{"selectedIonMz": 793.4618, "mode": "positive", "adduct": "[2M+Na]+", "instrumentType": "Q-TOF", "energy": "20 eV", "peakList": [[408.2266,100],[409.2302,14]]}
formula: C22H31N3O3
fragments: 408.2266 C22H31N3NaO3+
